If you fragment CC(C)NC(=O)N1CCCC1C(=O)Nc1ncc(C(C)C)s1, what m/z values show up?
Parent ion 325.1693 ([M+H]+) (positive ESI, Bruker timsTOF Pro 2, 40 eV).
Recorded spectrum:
| m/z | rel. int. |
|---|---|
| 70.065 | 74 |
| 84.081 | 10 |
| 101.017 | 3 |
| 112.076 | 25 |
| 126.092 | 7 |
| 128.040 | 3 |
| 131.086 | 2 |
| 143.064 | 100 |
| 144.094 | 2 |
| 154.087 | 3 |
| 159.117 | 13 |
| 169.044 | 19 |
| 240.117 | 3 |
CCS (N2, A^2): 181.6
